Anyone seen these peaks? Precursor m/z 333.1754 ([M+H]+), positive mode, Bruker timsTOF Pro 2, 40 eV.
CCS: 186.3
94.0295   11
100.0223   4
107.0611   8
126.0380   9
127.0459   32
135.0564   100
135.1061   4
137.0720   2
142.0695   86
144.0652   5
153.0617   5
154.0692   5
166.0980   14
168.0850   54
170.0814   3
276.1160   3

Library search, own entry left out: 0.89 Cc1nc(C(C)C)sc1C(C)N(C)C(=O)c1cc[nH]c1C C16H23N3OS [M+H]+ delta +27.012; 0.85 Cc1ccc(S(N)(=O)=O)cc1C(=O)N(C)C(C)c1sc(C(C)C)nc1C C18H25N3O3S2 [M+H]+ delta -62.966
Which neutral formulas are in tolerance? C17H30ClO2P (+2.8 ppm), C17H24N4OS (+3.1 ppm), C11H24ClF3N6 (-6.6 ppm), C9H23ClF2N8O (+9.0 ppm); 35 CHNOPSFCl formulas within 10 ppm
So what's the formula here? C17H24N4OS
For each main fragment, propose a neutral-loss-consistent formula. 168.0850 C9H14NS+, 166.0980 C8H12N3O+, 154.0692 C8H12NS+, 142.0695 C7H12NS+, 135.0564 C7H7N2O+, 127.0459 C6H9NS+, 126.0380 C6H8NS+, 107.0611 C6H7N2+
SMILES: Cc1ncc(C(=O)N(C)C(C)c2sc(C(C)C)nc2C)c(C)n1
